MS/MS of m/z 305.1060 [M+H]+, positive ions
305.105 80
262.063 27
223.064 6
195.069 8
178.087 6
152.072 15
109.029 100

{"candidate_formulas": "C13H20O6S (+2.2 ppm), C16H17ClN2O2 (+2.9 ppm), C15H17N2O3P (+3.4 ppm); 52 CHNOPSFCl formulas within 10 ppm", "formula": "C16H17ClN2O2", "precursor_ion": "C16H18ClN2O2+", "fragments": "262.063 C14H13ClNO2+; 223.064 C11H12ClN2O+; 195.069 C10H12ClN2+; 178.087 C10H12NO2+; 152.072 C8H10NO2+; 109.029 C6H5O2+", "groups": "amide; aniline nitrogen; benzene ring; piperazine; furan; aryl chloride", "smiles": "Cc1ccoc1C(=O)N1CCN(c2cccc(Cl)c2)CC1", "instrument": "Bruker timsTOF Pro 2", "collision_energy": "20 eV", "ccs": "174.7"}
